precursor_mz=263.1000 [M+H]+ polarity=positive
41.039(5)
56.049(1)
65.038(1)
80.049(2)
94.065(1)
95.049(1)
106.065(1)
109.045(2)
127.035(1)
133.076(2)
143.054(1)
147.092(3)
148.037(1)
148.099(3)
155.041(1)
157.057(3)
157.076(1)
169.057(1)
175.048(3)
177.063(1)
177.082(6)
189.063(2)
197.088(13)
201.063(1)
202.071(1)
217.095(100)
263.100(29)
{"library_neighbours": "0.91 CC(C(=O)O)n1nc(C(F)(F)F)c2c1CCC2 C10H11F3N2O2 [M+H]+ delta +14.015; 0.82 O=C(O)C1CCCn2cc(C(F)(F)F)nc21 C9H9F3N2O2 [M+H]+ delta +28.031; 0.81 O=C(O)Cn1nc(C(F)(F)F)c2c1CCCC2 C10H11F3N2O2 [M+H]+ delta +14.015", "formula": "C11H13F3N2O2", "smiles": "CCC(C(=O)O)n1nc(C(F)(F)F)c2c1CCC2", "instrument": "Orbitrap ID-X, MSn scans merged into one pseudo-MS2", "collision_energy": "stepped or merged NCE 20/30/40/60"}
